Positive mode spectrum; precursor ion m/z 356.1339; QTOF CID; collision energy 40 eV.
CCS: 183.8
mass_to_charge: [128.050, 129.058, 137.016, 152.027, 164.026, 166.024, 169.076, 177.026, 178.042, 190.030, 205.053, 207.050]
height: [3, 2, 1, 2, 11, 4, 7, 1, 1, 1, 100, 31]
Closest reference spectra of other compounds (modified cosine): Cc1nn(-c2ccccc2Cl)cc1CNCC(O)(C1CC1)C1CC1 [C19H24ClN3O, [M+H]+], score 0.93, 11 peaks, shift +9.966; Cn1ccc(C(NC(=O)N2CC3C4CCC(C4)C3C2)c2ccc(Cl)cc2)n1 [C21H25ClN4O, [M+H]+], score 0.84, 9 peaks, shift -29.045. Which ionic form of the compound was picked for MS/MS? [M+H]+. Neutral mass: 355.1263. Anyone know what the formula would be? C17H20ClF2N3O. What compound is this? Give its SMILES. Cc1nn(-c2ccccc2Cl)cc1CN1CCC(O)(C(F)F)CC1.
